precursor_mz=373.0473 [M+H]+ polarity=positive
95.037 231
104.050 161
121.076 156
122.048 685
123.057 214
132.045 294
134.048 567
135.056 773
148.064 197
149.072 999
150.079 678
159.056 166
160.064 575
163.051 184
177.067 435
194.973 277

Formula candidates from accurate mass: C15H11F3N2O4S (+2.3 ppm), C26H6F2O (+3.6 ppm), C14H13FN2O7S (-7.3 ppm), C9H16F3O10P (-8.9 ppm); 196 CHNOPSFCl formulas within 10 ppm
Determine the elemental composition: C15H11F3N2O4S
Elemental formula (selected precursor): C15H12F3N2O4S+
Structural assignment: N1C(=O)C(C)Oc2ccc(NS(=O)(=O)c3ccc(F)c(F)c3F)cc21
Name: 2,3,4-trifluoro-N-(2-methyl-3-oxo-3,4-dihydro-2H-1,4-benzoxazin-6-yl)benzene-1-sulfonamide
Instrument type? Bruker timsTOF Pro 2
Collision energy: 40 eV
Collision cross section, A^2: 183.9
